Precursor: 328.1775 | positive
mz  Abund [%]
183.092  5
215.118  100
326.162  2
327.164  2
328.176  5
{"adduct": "[M+H]+", "formula": "C17H21N5O2", "smiles": "CCn1c(C2CC(OC)CN2Cc2cccc(C#N)c2)n[nH]c1=O", "instrument": "Bruker timsTOF Pro 2", "collision_energy": "20 eV", "ccs": "181.7"}
